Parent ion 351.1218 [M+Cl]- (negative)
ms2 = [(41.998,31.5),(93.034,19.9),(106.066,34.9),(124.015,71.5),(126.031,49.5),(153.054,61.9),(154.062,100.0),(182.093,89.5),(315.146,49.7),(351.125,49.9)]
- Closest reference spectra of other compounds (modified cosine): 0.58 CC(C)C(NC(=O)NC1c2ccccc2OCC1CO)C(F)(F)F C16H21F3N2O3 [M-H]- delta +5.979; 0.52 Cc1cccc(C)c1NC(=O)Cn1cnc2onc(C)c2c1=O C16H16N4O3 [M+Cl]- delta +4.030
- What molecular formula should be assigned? C16H20N4O3
- Precursor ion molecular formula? C16H20ClN4O3-
- Which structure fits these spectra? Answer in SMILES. CCOc1ncc(NC(=O)Nc2ccccc2C)c(OCC)n1
- Instrument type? Orbitrap ID-X, MSn scans merged into one pseudo-MS2
- Collision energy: NCE 15/20/40/60 merged
